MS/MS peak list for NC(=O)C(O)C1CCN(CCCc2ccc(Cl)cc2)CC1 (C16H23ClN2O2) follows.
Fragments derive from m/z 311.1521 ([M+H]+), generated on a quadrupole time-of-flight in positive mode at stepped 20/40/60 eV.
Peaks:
96.0818 26
125.0160 334
128.1076 43
234.1051 21
266.1311 578
294.1267 51
311.1528 999
